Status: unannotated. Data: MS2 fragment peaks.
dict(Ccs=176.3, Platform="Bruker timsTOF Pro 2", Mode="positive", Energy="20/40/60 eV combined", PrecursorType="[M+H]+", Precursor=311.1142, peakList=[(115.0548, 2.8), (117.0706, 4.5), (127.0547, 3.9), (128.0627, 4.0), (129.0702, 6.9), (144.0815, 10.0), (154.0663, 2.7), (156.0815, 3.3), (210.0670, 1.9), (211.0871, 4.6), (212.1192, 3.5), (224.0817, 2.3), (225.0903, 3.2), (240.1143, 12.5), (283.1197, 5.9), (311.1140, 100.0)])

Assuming [M+H]+, what neutral mass results? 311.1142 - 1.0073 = 310.1069 Da.
Neutral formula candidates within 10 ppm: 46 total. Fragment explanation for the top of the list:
C8H16ClFN8O2 +0.1 ppm, 72%
C16H14N4O3 +1.1 ppm, 93%
C10H15N8O2P +4.4 ppm, 78%
C9H11FN10O2 +6.0 ppm, 66%
C14H13F3N4O +9.0 ppm, 89%
Top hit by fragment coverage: C16H14N4O3 [+1.1 ppm, RDBE 12]
Can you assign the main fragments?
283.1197 C15H15N4O2+, loss of carbon monoxide (CO)
117.0706 C9H9+, loss of C7H6N4O3
Substructure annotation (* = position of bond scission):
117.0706 *C=Cc1ccccc1C
Assigned: 7-hydroxy-1-methyl-6-[2-(2-methylphenyl)ethenyl]-1,2,3,4-tetrahydropteridine-2,4-dione / C16H14N4O3 / Cc1ccccc1C=Cc1nc2c(=O)[nH]c(=O)n(C)c2nc1O
